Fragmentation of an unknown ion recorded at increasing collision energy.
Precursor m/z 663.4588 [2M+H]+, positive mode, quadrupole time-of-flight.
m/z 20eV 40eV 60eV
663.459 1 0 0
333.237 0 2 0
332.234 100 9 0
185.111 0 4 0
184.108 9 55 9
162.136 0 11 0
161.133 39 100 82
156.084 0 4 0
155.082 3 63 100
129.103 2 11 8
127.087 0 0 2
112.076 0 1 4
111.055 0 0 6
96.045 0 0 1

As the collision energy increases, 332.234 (C19H30N3O2+) gives way to 155.082 (C7H11N2O2+) as the dominant ion.
{"formula": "C19H29N3O2", "smiles": "O=C1CCC(NC(=O)NCc2c(C)c(C)c(C)c(C)c2C)CN1C"}
